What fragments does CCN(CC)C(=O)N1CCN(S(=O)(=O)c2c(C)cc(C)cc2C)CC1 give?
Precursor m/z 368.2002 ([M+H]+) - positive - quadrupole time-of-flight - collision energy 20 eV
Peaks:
{72.044, 9} {100.076, 100} {295.111, 7} {368.201, 18}
